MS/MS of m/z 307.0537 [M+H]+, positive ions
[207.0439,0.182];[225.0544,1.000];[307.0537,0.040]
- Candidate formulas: C17H10N2O2S (+0.4 ppm), C14H14ClF3S (+2.4 ppm), C12H13F3N2S2 (-2.6 ppm), C12H5F3N6O (-4.1 ppm); 39 CHNOPSFCl formulas within 5 ppm
- From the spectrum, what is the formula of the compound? C17H10N2O2S
- Write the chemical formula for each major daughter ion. 207.0439 C14H7O2+
- Anyone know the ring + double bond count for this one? 14
- Predicted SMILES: O=C(Nc1nccs1)c1cccc2c1C(=O)c1ccccc1-2
- Record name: 9-oxo-N-(1,3-thiazol-2-yl)-9H-fluorene-1-carboxamide
- Which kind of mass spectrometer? Orbitrap ID-X
- Energy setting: NCE 30%
